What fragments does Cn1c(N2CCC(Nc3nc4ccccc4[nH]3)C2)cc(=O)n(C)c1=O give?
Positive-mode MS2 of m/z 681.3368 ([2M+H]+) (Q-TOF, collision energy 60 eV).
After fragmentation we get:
**high (30-100%)** 341.172 [C17H21N6O2+]
**mid (5-30%)** 186.104 [C11H12N3+]
**low (0-5%)** 158.070 [C9H8N3+]	253.110
